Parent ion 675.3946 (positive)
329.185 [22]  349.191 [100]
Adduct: [2M+Na]+
Neutral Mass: 326.2006
Formula: C17H27FN2O3
Rdbe: 5
Instrument: Bruker timsTOF Pro 2
Collision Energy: stepped 20/40/60 eV
Ccs: 246.7
